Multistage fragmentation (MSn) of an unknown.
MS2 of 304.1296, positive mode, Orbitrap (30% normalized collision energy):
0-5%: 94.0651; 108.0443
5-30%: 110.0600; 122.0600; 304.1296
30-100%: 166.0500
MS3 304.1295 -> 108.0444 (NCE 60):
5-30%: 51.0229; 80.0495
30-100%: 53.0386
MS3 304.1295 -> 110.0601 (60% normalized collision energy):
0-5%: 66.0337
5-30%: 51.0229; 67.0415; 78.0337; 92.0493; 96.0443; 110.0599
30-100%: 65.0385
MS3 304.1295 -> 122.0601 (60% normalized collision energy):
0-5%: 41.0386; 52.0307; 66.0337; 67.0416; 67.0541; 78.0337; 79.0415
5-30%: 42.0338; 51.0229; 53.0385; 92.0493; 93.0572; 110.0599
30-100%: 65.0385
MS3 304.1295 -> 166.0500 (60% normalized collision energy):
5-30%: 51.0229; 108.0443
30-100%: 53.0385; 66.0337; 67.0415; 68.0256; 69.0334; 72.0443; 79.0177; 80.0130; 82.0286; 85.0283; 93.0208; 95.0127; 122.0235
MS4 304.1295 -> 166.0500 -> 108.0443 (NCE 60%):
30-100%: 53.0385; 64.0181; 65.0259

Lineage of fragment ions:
C15H18N3O4+ -(C9H12N2O3)-> C6H6NO+
C15H18N3O4+ -(C9H10N2O3)-> C6H8NO+
C15H18N3O4+ -(C8H10N2O3)-> C7H8NO+
C15H18N3O4+ -(C7H10N2O)-> C8H8NO3+ -(C2H2O2)-> C6H6NO+
{"adduct": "[M+H]+", "formula": "C15H17N3O4", "name": "2,6-DIMETHOXY-N-[(2-METHOXYPYRIDIN-3-YL)METHYL]PYRIDINE-3-CARBOXAMIDE", "smiles": "COc1ccc(C(=O)NCc2cccnc2OC)c(OC)n1"}
